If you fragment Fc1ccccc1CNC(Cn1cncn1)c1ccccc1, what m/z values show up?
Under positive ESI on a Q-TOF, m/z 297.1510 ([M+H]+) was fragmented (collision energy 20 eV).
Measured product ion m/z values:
91.0546(2) [C7H7+]  103.0545(28) [C8H7+]  109.0450(28) [C7H6F+]  118.0656(2) [C8H8N+]  120.0811(4) [C8H10N+]  126.0718(7) [C7H9FN+]  172.0875(100) [C10H10N3+]  178.0783(12)  228.1187(31) [C15H15FN+]  297.1512(28) [C17H18FN4+]
CCS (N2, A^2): 165.8
